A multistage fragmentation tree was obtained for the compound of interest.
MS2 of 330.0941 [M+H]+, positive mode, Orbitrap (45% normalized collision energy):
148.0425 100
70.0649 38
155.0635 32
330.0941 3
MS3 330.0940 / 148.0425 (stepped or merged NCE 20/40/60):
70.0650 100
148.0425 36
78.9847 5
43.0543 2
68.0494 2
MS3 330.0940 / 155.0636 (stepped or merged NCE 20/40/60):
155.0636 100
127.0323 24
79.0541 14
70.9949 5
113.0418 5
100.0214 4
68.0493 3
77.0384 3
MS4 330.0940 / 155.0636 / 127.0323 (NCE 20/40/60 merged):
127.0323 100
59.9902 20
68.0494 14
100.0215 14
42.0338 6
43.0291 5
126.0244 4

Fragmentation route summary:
C13H20N3O3S2+, minus C8H10N2OS gives C5H10NO2S+
C13H20N3O3S2+, minus C6H9NO3S gives C7H11N2S+, minus C2H4 gives C5H7N2S+
Formula: C13H19N3O3S2. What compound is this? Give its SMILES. C1CCCc2sc(NC(=O)C3CCCN3S(C)(=O)=O)nc21.
